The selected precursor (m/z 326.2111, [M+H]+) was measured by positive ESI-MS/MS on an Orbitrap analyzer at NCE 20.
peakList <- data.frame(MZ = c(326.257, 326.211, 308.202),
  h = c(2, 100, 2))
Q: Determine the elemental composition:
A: C21H27NO2
Q: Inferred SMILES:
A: OC(COc1ccccc1-c1ccccc1)CN1CCCCCC1
